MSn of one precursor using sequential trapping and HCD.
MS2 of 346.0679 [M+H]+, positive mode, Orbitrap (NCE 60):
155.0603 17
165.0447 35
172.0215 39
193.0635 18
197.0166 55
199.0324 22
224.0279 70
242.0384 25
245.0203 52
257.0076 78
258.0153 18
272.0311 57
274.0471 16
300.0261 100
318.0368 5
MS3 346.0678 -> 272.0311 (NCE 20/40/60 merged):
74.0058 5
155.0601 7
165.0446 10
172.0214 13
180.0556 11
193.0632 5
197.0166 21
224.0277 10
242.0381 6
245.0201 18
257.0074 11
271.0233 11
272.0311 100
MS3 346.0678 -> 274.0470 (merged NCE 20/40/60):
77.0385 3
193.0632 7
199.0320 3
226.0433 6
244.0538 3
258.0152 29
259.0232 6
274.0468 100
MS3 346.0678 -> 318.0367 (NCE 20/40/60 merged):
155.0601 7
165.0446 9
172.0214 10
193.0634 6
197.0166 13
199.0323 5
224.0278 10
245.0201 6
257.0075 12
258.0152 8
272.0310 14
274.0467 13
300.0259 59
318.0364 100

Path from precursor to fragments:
C16H16N3O2S2+ -(C3H6O2)-> C13H10N3S2+
C16H16N3O2S2+ -(C3H4O2)-> C13H12N3S2+
C16H16N3O2S2+ -(C2H4)-> C14H12N3O2S2+
formula	C16H15N3O2S2
smiles	CCOC(=O)c1sc2nc(SC)nc(-c3ccccc3)c2c1N
